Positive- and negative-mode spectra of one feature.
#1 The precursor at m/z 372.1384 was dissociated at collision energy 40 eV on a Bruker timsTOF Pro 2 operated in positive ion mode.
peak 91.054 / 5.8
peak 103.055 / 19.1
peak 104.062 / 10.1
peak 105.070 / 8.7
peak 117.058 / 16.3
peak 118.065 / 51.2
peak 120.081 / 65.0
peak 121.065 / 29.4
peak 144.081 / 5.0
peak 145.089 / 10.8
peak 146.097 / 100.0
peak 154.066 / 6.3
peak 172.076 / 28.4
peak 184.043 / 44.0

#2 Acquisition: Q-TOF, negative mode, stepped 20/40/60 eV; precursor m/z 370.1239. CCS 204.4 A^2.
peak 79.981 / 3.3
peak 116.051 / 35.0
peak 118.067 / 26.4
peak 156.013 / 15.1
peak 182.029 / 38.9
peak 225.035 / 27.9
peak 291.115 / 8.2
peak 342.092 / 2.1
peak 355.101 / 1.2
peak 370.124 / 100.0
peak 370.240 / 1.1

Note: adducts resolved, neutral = 371.1311 from 372.1384 as [M+H]+; 371.1312 from 370.1239 as [M-H]-.
Question: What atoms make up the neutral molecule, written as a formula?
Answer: C19H21N3O3S
Question: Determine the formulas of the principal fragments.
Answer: from the [M+H]+ precursor, 184.043 C8H10NO2S+, 172.076 C11H10NO+, 146.097 C10H12N+, 120.081 C8H10N+, 118.065 C8H8N+
Question: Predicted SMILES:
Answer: CCn1c(C(=O)NC(C)c2ccc(S(N)(=O)=O)cc2)cc2ccccc21
